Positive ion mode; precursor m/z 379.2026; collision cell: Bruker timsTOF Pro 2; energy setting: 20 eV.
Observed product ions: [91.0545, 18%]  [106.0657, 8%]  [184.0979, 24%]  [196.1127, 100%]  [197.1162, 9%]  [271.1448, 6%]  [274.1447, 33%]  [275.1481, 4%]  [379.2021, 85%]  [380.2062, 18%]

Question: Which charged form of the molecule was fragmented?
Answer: [M+H]+
Question: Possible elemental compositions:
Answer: C10H25F3N8O4 (+0.6 ppm), C23H26N2O3 (+2.6 ppm), C17H31FN2O4S (-9.3 ppm); 59 CHNOPSFCl formulas within 10 ppm
Question: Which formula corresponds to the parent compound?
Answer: C23H26N2O3
Question: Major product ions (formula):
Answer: 274.1447 C16H20NO3+; 196.1127 C14H14N+; 184.0979 C9H14NO3+; 106.0657 C7H8N+; 91.0545 C7H7+
Question: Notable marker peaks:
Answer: 91.0545 = benzyl/tropylium
Question: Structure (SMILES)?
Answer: C1CN(C(=O)C2CC(=O)N(c3ccccc3)C2)CCC1OCc1ccccc1
